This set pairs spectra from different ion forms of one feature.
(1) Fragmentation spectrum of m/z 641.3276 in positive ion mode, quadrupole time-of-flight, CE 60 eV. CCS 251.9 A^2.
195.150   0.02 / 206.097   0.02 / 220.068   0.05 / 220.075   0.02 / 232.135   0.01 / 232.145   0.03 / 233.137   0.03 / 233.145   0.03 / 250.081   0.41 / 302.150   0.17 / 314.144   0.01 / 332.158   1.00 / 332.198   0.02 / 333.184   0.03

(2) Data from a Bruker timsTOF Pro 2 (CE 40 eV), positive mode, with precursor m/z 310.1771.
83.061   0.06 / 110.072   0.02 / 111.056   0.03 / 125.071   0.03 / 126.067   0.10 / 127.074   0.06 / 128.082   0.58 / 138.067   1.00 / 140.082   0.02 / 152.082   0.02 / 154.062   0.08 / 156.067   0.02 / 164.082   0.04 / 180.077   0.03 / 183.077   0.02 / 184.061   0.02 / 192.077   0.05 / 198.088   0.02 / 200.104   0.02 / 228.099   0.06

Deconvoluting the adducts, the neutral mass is 309.1692 from 641.3276 as [2M+Na]+, 309.1698 from 310.1771 as [M+H]+.
Formula: C15H23N3O4. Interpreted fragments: from the [2M+Na]+ precursor, 332.158 C15H23N3NaO4+; 250.081 C9H13N3NaO4+; 232.145 C13H18N3O+. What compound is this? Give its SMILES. Cc1c(NC(=O)C2(O)COC2)c(=O)n(C2CCCCC2)n1C. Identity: N-(2-cyclohexyl-1,5-dimethyl-3-oxo-2,3-dihydro-1H-pyrazol-4-yl)-3-hydroxyoxetane-3-carboxamide.
